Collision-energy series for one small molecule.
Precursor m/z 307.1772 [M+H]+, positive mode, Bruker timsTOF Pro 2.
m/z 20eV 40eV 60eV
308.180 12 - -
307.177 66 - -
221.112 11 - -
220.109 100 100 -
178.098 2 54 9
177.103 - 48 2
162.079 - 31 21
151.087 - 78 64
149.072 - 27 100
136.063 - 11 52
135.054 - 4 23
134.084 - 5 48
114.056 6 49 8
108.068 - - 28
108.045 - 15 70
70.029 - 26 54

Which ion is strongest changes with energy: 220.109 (C11H14N3O2+) at the low end, 149.072 (C8H9N2O+) at the high end.
Fragment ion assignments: 220.109 C11H14N3O2+, 178.098 C9H12N3O+, 177.103 C10H13N2O+, 162.079 C9H10N2O+, 151.087 C8H11N2O+, 149.072 C8H9N2O+, 136.063 C7H8N2O+, 135.054 C7H7N2O+
Elemental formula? C15H22N4O3
Top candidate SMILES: COc1ccc(N2CCN(C(=O)N3CCOCC3)CC2)nc1
